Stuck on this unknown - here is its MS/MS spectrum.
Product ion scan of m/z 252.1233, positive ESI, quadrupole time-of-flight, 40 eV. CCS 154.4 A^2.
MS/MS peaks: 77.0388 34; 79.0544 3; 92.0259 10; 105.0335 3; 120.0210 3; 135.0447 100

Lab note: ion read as [M+H]+, so M = 252.1233 - 1.0073 = 251.1160 Da.
Mass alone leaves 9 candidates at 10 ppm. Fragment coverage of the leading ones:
C13H17NO4 +1.1 ppm, 100%
C14H13N5 -4.3 ppm, 33%
C7H18N5O3P +5.2 ppm, 76%
C14H18FNS +6.5 ppm, 24%
C11H14FN5O -8.8 ppm, 100%
Equal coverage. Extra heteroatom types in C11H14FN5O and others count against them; C13H17NO4 stands (+1.1 ppm, RDBE 6).
What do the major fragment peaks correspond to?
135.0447 C8H7O2+, loss of C5H11NO2; methylenedioxybenzyl or methoxybenzoyl
105.0335 C7H5O+, loss of C6H13NO3; benzoyl
92.0259 C6H4O+, loss of C7H14NO3
79.0544 C6H7+, loss of C7H11NO4
77.0388 C6H5+, loss of C7H13NO4; phenyl
Fragment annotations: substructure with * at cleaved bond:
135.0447 *C(=O)c1ccccc1OC
105.0335 *c1ccccc1OC
92.0259 *Oc1ccccc1*
79.0544 *c1ccccc1*
Spectrum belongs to 2-[(2-methoxyphenyl)formamido]-3-methylbutanoic acid (C13H17NO4); structure given as COc1ccccc1C(=O)NC(C(=O)O)C(C)C.
